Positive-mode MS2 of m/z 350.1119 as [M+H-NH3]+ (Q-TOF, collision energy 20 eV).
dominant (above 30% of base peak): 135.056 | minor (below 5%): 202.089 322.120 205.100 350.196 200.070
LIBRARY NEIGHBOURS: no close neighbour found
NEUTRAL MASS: 366.1304
FORMULA: C17H17F3N4O2
FRAGMENTS: 135.056 C7H7N2O+
GROUPS: amide; benzene ring; pyrazole; trifluoromethyl
SMILES: CC(NC(=O)c1cnn2c1CCC2)(C(N)=O)c1cccc(C(F)(F)F)c1
